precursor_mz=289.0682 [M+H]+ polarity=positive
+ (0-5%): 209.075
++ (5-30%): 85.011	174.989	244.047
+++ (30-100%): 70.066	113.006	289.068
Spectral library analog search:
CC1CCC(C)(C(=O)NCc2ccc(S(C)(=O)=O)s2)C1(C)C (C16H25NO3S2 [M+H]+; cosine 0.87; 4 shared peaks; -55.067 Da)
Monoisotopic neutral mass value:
288.0602
Write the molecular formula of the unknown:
C11H16N2O3S2
Identify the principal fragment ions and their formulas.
244.047 C10H14NO2S2+, 174.989 C6H7O2S2+, 85.011 C4H5S+, 70.066 C4H8N+
Are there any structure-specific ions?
70.066 = pyrrolinium (proline/pyrrolidine immonium)
DBE:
5
Library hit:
N-[(5-methanesulfonylthiophen-2-yl)methyl]pyrrolidine-2-carboxamide
What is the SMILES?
CS(=O)(=O)c1ccc(CNC(=O)C2CCCN2)s1
Instrument:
Bruker timsTOF Pro 2
Energy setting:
stepped 20/40/60 eV
CCS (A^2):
169.9
